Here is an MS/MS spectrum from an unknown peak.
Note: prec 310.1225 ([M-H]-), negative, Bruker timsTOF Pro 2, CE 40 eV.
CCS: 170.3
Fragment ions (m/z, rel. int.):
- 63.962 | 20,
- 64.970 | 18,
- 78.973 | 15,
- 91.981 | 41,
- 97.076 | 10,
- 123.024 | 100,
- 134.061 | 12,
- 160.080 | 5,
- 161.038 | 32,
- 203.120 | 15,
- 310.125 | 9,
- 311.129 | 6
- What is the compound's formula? C14H21N3O3S
- 2D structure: CN(C)S(=O)(=O)NC1CCCN(C(=O)c2ccccc2)C1
